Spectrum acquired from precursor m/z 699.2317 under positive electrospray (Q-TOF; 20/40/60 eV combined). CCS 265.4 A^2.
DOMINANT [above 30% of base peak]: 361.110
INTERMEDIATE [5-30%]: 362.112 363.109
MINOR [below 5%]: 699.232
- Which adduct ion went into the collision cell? [2M+Na]+
- Give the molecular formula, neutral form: C18H18N4OS
- Rings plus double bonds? 12
